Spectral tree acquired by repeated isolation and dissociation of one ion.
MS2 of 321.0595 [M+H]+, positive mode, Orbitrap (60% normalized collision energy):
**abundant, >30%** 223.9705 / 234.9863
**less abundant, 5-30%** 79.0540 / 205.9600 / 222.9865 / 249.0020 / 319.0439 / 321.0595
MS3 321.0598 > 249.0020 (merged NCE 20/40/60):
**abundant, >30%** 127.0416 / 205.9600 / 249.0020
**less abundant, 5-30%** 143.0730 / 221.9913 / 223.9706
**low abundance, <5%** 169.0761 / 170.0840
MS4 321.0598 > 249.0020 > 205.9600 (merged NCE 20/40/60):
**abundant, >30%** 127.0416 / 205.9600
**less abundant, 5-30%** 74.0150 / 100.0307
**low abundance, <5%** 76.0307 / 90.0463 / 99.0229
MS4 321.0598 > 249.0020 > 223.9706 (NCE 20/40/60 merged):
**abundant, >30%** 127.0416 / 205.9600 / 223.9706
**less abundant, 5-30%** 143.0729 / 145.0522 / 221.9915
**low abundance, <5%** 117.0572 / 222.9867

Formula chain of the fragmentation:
C15H18BrN2O+ -(C4H8O)-> C11H10BrN2+ -(C2H5N)-> C9H5BrN+
{"formula": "C15H17BrN2O", "smiles": "OCC1CCN(c2ccc3ccc(Br)cc3n2)CC1"}
